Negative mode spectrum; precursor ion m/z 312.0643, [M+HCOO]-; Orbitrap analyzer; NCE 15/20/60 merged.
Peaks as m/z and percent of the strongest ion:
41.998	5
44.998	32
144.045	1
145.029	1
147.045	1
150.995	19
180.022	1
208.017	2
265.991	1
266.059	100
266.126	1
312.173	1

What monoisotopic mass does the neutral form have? 267.0662
Candidate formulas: C12H14NO4P (+0.2 ppm), C13H14ClNO3 (-0.5 ppm), C9H15FNO5P (-4.1 ppm); 15 CHNOPSFCl formulas within 5 ppm
What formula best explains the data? C13H14ClNO3
Which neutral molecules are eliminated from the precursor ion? CH2O2 (formic acid from the adduct) to 266.059
Resolved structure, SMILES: CC(C)(O)CNC(=O)c1ccc(Cl)c2occc12
What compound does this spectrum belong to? 7-chloro-N-(2-hydroxy-2-methylpropyl)-1-benzofuran-4-carboxamide
